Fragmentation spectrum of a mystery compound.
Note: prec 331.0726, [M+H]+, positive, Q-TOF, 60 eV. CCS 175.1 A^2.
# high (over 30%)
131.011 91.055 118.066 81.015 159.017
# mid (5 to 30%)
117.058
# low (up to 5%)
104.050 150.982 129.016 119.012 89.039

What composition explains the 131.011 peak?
C6H2F3+
Going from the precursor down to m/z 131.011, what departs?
C8H12N2O2S
So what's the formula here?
C14H13F3N2O2S
Sum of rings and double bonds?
8
Substructures:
primary amine; sulfonamide; benzene ring; aryl fluoride
Give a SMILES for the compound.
NC(CNS(=O)(=O)c1cc(F)c(F)c(F)c1)c1ccccc1
